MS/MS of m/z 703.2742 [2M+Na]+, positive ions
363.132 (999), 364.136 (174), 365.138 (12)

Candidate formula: C19H20N2O4
Which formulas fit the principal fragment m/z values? 363.132 C19H20N2NaO4+
Which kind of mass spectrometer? Bruker timsTOF Pro 2
Collision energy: 20 eV
Collision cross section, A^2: 267.6
